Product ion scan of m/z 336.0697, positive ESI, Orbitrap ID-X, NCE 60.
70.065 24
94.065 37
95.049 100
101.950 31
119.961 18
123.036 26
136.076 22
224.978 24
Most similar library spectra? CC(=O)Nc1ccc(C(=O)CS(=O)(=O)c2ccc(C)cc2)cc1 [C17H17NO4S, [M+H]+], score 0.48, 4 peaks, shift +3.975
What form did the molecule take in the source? [M+H]+
Assigned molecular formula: C16H14FNO4S
Key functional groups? amide; sulfone; ketone; benzene ring; aryl fluoride
Compound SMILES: c1cc(F)ccc1S(=O)(=O)CC(=O)Nc1cccc(C(C)=O)c1
